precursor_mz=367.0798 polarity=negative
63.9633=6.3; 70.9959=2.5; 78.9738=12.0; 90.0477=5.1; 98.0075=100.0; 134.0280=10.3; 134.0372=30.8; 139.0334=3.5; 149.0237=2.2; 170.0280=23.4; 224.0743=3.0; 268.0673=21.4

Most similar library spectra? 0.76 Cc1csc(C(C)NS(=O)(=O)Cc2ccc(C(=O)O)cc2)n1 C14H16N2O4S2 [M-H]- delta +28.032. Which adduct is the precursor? [M-H]-. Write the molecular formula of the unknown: C16H20N2O4S2. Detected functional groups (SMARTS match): carboxylic acid; sulfonamide; benzene ring; thiazole. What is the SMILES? CCC(C)(NS(=O)(=O)Cc1cccc(C(=O)O)c1)c1nc(C)cs1. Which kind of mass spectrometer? Bruker timsTOF Pro 2. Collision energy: 40 eV. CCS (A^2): 180.4.
